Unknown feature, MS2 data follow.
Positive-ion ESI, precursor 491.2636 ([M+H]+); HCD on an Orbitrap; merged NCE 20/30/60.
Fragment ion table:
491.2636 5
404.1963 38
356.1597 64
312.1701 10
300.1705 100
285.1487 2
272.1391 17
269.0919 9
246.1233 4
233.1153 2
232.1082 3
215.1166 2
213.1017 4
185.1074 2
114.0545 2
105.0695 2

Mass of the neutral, [M+H]+ basis: 491.2636 - 1.0073 = 490.2563 Da
Formula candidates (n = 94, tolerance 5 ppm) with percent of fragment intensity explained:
C22H35N8O3P -1.3 ppm, 100%
C17H35F4N8O2P +1.3 ppm, 97%
C23H35ClN8O2 -1.7 ppm, 100%
C24H30N10O2 +2.0 ppm, 96%
C28H34N4O4 -3.4 ppm, 100%
Equal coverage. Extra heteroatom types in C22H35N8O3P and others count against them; C28H34N4O4 stands (-3.4 ppm, RDBE 14).
Fragment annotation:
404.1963 C24H26N3O3+, loss of morpholine (C4H9NO)
356.1597 C19H22N3O4+, loss of C9H13N
312.1701 C18H22N3O2+, loss of C10H13NO2
300.1705 C17H22N3O2+, loss of C11H13NO2
272.1391 C15H18N3O2+, loss of C13H17NO2
Fragmentation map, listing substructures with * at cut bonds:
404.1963 *C(=O)c1ccc2c(c1)N(CC(=O)Nc1ccc(C(C)C)cc1)C(=O)C1CCCCN21
356.1597 *C(=O)CN1C(=O)C2CCCCN2c2ccc(C(=O)N3CCOCC3)cc21
300.1705 *N(CC(=O)Nc1ccc(C(C)C)cc1)C(=O)C1CCCCN1*
Pretty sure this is CC(C)c1ccc(NC(=O)CN2C(=O)C3CCCCN3c3ccc(C(=O)N4CCOCC4)cc32)cc1 - formula checks out as C28H34N4O4.
